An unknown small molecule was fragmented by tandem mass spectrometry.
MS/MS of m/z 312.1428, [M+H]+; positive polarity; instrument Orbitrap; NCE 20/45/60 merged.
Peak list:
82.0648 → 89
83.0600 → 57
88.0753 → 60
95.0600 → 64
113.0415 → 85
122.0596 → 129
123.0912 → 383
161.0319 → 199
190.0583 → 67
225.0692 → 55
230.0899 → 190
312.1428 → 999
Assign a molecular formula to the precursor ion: C14H17F3N5+
Determine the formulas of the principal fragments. 230.0899 C10H11F3N3+; 190.0583 C7H7F3N3+; 161.0319 C6H4F3N2+; 123.0912 C7H11N2+; 95.0600 C5H7N2+
Molecular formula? C14H16F3N5
Double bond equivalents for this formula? 8
Structure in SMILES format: Cc1nc(N2CC(Cn3ccnc3C)C2)cc(C(F)(F)F)n1
